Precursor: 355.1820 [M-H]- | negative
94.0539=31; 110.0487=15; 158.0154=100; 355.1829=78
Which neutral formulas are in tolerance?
C16H28N4O3S (+3.0 ppm), C16H28F4N2S (-4.7 ppm), C18H29ClN2O3 (+7.3 ppm), C14H27F3N4OS (+9.9 ppm); 47 CHNOPSFCl formulas within 10 ppm
Composition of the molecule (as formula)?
C16H28N4O3S
Best-matching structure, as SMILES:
COC1CCCC1NC1CCN(S(=O)(=O)c2c(C)n[nH]c2C)CC1
MS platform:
Bruker timsTOF Pro 2
Energy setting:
40 eV
Collision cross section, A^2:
186.7
